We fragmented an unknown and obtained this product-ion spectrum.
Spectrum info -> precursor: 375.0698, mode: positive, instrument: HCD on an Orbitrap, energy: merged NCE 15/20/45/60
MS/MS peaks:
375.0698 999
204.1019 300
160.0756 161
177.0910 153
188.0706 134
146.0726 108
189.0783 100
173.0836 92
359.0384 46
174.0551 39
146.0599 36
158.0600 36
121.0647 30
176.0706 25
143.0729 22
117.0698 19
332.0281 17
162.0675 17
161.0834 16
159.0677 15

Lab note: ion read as [M+H]+, so M = 375.0698 - 1.0073 = 374.0625 Da.
Allowing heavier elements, C18H19BrN2O2 fits at -1.2 ppm (RDBE 10).
Given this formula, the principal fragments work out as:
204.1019 C12H14NO2+, loss of C6H6BrN
188.0706 C11H10NO2+, loss of C7H10BrN
177.0910 C11H13O2+, loss of C7H7BrN2
160.0756 C10H10NO+, loss of C8H10BrNO
146.0726 C10H10O+, loss of C8H10BrN2O
Formula C18H19BrN2O2 - structure COc1cc2c(cc1OC)C(c1ccc(Br)cc1)=NNC(C)C2.
